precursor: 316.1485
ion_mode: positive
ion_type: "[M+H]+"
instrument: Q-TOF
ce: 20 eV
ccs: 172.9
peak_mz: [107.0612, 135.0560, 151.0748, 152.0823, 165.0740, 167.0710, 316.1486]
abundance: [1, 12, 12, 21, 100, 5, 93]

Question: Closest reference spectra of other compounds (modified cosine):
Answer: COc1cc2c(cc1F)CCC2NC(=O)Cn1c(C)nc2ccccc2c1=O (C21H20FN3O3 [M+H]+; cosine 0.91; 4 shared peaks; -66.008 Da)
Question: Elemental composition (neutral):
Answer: C17H21N3OS
Question: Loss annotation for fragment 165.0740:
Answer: C7H9N3O
Question: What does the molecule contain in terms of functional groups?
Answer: urea, thioether, benzene ring, pyridine
Question: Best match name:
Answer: 3-{1-[4-(ethylsulfanyl)phenyl]ethyl}-1-[(pyridin-4-yl)methyl]urea
Question: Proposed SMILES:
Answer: CCSc1ccc(C(C)NC(=O)NCc2ccncc2)cc1
